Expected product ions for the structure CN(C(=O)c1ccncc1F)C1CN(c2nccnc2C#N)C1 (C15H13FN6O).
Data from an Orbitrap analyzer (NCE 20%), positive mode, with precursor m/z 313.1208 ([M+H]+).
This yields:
313.1204(64) [C15H14FN6O+]
265.1192(3) [C14H13N6+]
193.0771(4) [C10H10FN2O+]
159.0663(100) [C8H7N4+]
155.0612(7) [C7H8FN2O+]
137.0508(4) [C7H6FN2+]
124.0191(9) [C6H3FNO+]
56.0494(4) [C3H6N+]
